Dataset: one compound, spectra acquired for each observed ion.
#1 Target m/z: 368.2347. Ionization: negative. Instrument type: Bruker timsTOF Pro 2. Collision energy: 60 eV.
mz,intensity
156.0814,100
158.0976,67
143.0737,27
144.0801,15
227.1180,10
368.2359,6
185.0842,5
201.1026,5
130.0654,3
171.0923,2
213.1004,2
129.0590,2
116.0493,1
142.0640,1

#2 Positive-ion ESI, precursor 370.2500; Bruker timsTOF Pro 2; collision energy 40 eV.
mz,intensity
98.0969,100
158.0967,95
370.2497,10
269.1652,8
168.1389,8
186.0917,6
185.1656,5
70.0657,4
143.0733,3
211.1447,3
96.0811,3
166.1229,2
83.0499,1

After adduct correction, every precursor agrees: 369.2420 from 368.2347 as [M-H]-; 369.2427 from 370.2500 as [M+H]+.
1. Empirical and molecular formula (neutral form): C22H31N3O2
2. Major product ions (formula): from the [M+H]+ precursor, 269.1652 C17H21N2O+, 186.0917 C12H12NO+, 168.1389 C10H18NO+, 158.0967 C11H12N+, 98.0969 C6H12N+
3. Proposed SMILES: CCc1cccc2c(CC(=O)NC3CCN(CC4CCOC4)CC3)c[nH]c12
